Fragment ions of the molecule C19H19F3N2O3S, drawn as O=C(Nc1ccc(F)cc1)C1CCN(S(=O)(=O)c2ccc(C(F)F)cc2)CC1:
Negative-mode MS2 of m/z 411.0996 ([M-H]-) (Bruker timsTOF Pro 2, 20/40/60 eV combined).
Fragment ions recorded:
102.0352(0.14) = C7H4N-
107.0307(0.04) = C7H4F-
110.0416(0.07) = C6H5FN-
122.0416(0.53) = C7H5FN-
127.0372(0.16)
190.9991(0.26)
206.0097(0.96) = C7H6F2NO2S-
411.0998(1.00) = C19H18F3N2O3S-
